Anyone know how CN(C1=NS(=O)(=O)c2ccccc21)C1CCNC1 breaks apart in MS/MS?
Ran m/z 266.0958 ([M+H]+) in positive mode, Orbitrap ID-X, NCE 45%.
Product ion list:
m/z 41.0385 : 6.2 "C3H5+"; 43.0541 : 3.8 "C3H7+"; 68.0493 : 8.0 "C4H6N+"; 69.0445 : 16.1 "C3H5N2+"; 70.0649 : 100.0 "C4H8N+"; 99.0914 : 4.5 "C5H11N2+"; 137.0053 : 5.6; 155.0159 : 5.3; 164.0164 : 3.1; 175.0325 : 3.1 "C9H7N2S+"; 197.0377 : 26.6 "C8H9N2O2S+"; 205.0429 : 22.2 "C10H9N2OS+"; 223.0535 : 6.8 "C10H11N2O2S+"; 235.0535 : 13.7 "C11H11N2O2S+"; 237.0692 : 16.7 "C11H13N2O2S+"; 266.0958 : 14.4 "C12H16N3O2S+"
